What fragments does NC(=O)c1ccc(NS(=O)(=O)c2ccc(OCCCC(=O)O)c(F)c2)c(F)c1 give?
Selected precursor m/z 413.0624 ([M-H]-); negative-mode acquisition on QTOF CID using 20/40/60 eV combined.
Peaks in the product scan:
#m/z	INTENSITY	Annotation
110.018	12	C6H3FO-
111.025	5	C6H4FO-
126.012	17
132.033	3	C7H4N2O-
152.039	17
173.980	11
327.027	100	C13H9F2N2O4S-
328.026	6
CCS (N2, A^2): 178.8
